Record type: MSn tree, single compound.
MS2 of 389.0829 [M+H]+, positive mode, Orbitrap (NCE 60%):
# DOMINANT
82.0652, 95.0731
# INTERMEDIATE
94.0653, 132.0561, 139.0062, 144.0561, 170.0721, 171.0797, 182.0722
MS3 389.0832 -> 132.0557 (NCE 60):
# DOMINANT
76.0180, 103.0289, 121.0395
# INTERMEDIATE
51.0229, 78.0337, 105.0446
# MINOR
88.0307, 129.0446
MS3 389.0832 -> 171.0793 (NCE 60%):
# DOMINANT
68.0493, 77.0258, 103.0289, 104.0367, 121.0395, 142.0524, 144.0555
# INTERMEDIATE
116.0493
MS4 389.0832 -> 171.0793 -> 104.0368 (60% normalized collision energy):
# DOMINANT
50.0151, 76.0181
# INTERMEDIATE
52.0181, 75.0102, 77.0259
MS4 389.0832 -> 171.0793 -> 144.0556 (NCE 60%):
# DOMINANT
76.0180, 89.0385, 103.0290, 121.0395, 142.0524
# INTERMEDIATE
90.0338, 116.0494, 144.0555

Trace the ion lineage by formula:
C18H18ClN4O2S+ -(C11H12ClNO2S)-> C7H6N3+
C18H18ClN4O2S+ -(C8H9ClNO2S)-> C10H9N3+ -(C4H5N)-> C6H4N2+
C18H18ClN4O2S+ -(C8H9ClNO2S)-> C10H9N3+ -(C2H3)-> C8H6N3+
From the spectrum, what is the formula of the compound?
C18H17ClN4O2S
Can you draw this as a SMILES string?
N#Cc1ccc(N2CC3CCN(S(=O)(=O)c4ccccc4Cl)C3C2)nc1
Q: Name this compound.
6-[1-(2-chlorobenzenesulfonyl)-octahydropyrrolo[2,3-c]pyrrol-5-yl]pyridine-3-carbonitrile
